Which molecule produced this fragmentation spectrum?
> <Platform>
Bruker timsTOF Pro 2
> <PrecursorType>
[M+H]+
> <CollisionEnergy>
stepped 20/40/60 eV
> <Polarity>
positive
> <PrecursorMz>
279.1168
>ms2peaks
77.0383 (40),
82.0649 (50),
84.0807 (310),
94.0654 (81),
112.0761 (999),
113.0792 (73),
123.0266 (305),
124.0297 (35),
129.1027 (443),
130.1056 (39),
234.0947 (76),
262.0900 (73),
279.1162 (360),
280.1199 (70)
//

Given [M+H]+, one obtains M = 279.1168 - 1.0073 = 278.1095 Da.
We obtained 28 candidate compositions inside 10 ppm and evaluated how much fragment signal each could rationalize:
C11H19FN2O3S -1.9 ppm, 90%
C14H18N2O2S +2.2 ppm, 93%
C9H13F3N6O -2.8 ppm, 77%
C11H16F2N2O4 +6.1 ppm, 80%
C7H15FN8OS +7.8 ppm, 93%
Parsimony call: C14H18N2O2S (+2.2 ppm, RDBE 7) beats C7H15FN8OS, which covers the fragments equally but needs more heteroatom kinds.
Fragment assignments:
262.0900 C14H16NO2S+, loss of ammonia (H3N)
234.0947 C13H16NOS+, loss of formamide (or NH3 + CO) (CH3NO)
129.1027 C6H13N2O+, loss of C8H6OS
123.0266 C7H7S+, loss of C7H12N2O2
112.0761 C6H10NO+, loss of C8H9NOS
94.0654 C6H8N+, loss of C8H11NO2S
84.0807 C5H10N+, loss of C9H9NO2S; tetrahydropyridinium (piperidine type)
82.0649 C5H8N+, loss of C9H11NO2S
77.0383 C6H5+, loss of C8H14N2O2S; phenyl
Annotation: C1CC(C(N)=O)CCN1C(=O)CSc1ccccc1, C14H18N2O2S
